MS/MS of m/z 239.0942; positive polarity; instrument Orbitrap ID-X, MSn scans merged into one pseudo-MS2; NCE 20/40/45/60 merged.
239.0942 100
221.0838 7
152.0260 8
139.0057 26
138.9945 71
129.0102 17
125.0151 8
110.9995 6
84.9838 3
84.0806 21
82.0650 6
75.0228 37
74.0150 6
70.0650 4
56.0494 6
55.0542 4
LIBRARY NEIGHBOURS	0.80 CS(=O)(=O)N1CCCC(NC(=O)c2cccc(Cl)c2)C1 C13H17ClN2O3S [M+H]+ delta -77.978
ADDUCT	[M+H]+
CANDIDATE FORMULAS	C10H11FN4O2 (+1.3 ppm), C12H15ClN2O (-1.5 ppm), C9H18O5S (-2.4 ppm), C10H19FOS2 (+3.3 ppm), C7H12F2N4O3 (-3.5 ppm); 7 CHNOPSFCl formulas within 5 ppm
FORMULA	C12H15ClN2O
FRAGMENTS	152.0260 C8H7ClN+, 138.9945 C7H4ClO+, 125.0151 C7H6Cl+, 84.0806 C5H10N+, 75.0228 C6H3+
NAME	3-Chloro-N-(pyrrolidin-3-ylmethyl)benzamide
SMILES	O=C(NCC1CCNC1)c1cccc(Cl)c1
